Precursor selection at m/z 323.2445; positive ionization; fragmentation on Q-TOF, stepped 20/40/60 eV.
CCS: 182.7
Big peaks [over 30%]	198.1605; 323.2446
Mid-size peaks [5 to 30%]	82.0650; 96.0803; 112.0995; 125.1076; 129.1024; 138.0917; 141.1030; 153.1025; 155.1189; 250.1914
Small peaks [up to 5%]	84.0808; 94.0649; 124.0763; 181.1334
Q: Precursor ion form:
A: [M+H]+
Q: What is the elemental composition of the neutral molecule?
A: C17H30N4O2
Q: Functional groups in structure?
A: amide; tertiary amine
Q: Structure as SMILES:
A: C1CCN(Cc2ncc(C(C)(C)C)o2)CCN1CC(=O)N(C)C
Q: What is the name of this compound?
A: 2-{4-[(5-tert-butyl-1,3-oxazol-2-yl)methyl]-1,4-diazepan-1-yl}-N,N-dimethylacetamide
